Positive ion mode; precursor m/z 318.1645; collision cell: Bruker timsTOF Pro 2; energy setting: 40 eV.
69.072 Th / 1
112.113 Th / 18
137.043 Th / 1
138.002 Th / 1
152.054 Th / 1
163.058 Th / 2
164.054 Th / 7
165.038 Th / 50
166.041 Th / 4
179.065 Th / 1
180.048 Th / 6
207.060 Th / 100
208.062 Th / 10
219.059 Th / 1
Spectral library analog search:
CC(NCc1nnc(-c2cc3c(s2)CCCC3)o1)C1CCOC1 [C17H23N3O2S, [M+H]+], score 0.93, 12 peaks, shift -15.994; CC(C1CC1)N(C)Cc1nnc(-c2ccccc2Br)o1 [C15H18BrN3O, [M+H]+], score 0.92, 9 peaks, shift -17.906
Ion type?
[M+H]+
Deduce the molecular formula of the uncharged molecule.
C17H23N3OS
Precursor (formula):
C17H24N3OS+
Double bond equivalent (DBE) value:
8
Give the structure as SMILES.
CC(C1CC1)N(C)Cc1nnc(-c2cc3c(s2)CCCC3)o1
